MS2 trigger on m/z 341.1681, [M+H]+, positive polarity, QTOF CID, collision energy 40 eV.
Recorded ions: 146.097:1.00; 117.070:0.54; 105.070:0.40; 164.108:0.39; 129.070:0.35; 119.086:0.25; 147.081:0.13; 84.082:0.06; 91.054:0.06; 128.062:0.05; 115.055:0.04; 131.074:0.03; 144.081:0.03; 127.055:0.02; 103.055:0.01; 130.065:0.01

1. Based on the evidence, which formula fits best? C17H22F2N2O3
2. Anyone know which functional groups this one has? urea; benzene ring
3. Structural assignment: C1(NC(=O)NCC2Cc3ccccc3CO2)CCC(OC(F)F)C1
